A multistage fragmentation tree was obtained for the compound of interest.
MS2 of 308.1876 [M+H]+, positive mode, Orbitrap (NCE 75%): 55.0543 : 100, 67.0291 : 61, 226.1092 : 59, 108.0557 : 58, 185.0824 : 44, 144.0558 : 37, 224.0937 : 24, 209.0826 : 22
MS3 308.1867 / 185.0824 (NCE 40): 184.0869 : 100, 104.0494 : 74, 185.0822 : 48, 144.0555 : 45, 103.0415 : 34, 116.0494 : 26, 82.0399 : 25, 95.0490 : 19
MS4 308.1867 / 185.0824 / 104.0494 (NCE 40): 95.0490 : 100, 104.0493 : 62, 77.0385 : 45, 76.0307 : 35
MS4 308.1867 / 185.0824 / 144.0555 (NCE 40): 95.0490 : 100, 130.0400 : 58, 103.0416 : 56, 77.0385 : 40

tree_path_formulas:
C18H22N5+, minus C8H13N gives C10H9N4+, minus C2H3N gives C8H6N3+
{"formula": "C18H21N5", "smiles": "Cc1cc(N2CCCCC2C)n2nc(-c3ccccc3)nc2n1", "name": "2-METHYL-1-{5-METHYL-2-PHENYL-[1,2,4]TRIAZOLO[1,5-A]PYRIMIDIN-7-YL}PIPERIDINE"}
